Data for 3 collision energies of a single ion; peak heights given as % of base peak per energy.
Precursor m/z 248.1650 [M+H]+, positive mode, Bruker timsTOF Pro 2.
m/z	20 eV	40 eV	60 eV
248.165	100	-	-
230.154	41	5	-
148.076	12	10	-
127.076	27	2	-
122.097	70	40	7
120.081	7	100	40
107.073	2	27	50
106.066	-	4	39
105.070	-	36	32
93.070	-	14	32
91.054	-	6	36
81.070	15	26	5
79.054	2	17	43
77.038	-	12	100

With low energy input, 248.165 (C15H22NO2+) is the prominent product ion; with high energy input, 77.038 (C6H5+) is.
FORMULA: C15H21NO2
SMILES: Cc1ccc(NC(=O)C2CCOC(C)C2)cc1C
NAME: N-(3,4-dimethylphenyl)-2-methyloxane-4-carboxamide
